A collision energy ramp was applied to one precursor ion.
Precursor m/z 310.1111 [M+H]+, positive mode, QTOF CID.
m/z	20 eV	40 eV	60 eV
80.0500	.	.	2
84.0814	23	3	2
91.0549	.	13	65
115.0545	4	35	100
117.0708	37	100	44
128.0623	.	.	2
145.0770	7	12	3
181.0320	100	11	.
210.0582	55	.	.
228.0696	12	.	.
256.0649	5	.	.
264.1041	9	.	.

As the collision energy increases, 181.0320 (C9H9O2S+) gives way to 115.0545 (C9H7+) as the dominant ion.
Annotate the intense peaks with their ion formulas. 228.0696 C10H14NO3S+; 210.0582 C10H12NO2S+; 181.0320 C9H9O2S+; 117.0708 C9H9+; 115.0545 C9H7+; 91.0549 C7H7+; 84.0814 C5H10N+. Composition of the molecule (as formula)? C15H19NO4S. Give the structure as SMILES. O=C(O)CN(C1CCC1)S(=O)(=O)c1ccc2c(c1)CCC2.
